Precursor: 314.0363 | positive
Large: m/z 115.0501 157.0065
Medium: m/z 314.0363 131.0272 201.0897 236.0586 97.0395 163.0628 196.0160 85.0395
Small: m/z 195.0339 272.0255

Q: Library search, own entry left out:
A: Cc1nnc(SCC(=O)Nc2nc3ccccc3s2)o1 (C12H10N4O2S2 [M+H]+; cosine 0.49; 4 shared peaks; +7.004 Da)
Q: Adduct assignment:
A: [M+H]+
Q: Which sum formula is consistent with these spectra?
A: C12H12ClN3O3S
Q: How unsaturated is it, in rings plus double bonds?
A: 8
Q: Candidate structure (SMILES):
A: COc1ccc(NC(=O)CSc2nnc(C)o2)cc1Cl
Q: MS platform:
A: Orbitrap ID-X
Q: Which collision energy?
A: NCE 20
